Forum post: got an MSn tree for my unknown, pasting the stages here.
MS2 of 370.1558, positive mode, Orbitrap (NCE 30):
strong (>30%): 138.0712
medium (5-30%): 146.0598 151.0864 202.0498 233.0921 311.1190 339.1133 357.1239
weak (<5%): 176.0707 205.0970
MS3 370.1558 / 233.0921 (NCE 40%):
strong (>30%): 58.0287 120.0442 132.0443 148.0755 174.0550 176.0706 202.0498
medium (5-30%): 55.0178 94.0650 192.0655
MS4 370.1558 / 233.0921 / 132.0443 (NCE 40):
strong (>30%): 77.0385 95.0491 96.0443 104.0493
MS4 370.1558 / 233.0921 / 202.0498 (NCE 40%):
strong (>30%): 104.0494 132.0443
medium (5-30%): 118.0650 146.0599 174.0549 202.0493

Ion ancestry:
C20H21FN3O3+, minus C8H8FN gives C12H13N2O3+, minus C4H7NO2 gives C8H6NO+
C20H21FN3O3+, minus C8H8FN gives C12H13N2O3+, minus CH5N gives C11H8NO3+
ADDUCT	[M+H]+
FORMULA	C20H20FN3O3
SMILES	CNC(=O)c1cccc(NC(=O)C2CC(=O)N(c3ccc(F)c(C)c3)C2)c1
